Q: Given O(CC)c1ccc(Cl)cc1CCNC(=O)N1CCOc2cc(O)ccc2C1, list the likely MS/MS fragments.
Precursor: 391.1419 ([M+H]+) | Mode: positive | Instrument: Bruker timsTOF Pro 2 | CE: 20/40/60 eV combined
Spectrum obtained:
<5%:
91.0553 [C7H7+], 107.0500 [C7H7O+], 120.0579, 200.0837 [C10H15ClNO+]
5-30%:
121.0660 [C8H9O+], 123.0447 [C7H7O2+], 137.0611 [C8H9O2+], 149.0605 [C9H9O2+], 155.0265 [C8H8ClO+], 183.0571 [C10H12ClO+], 192.0659 [C10H10NO3+]
>30%:
166.0868 [C9H12NO2+], 269.1056 [C13H18ClN2O2+], 391.1424 [C20H24ClN2O4+]
Ion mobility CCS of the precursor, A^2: 180.8
